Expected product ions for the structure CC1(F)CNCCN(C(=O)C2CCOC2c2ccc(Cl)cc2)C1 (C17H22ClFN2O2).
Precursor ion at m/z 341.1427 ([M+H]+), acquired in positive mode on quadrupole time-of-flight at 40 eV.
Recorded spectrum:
112.0763:100 139.0870:88 96.0812:48 94.0656:44 201.1399:15 69.0341:14 113.1078:13 133.1138:13
